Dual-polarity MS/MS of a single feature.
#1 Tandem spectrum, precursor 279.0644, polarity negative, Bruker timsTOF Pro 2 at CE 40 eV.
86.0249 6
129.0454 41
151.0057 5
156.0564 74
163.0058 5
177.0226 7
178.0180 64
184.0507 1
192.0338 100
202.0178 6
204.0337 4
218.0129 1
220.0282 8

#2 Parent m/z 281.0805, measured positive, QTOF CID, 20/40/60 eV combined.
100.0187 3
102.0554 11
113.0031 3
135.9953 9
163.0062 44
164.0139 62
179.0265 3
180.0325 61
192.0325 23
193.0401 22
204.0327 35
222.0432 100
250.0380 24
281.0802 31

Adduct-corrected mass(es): 280.0717 from 279.0644 as [M-H]-, 280.0732 from 281.0805 as [M+H]+.
Q: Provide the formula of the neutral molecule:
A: C12H13ClN4O2
Q: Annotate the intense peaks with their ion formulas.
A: from the [M-H]- precursor, 220.0282 C10H7ClN3O-; 192.0338 C9H7ClN3-; 178.0180 C8H5ClN3-; 156.0564 C9H6N3-; 129.0454 C8H5N2-
Q: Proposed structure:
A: CNC(=O)C(O)CNc1ccc2cc(Cl)cnc2n1
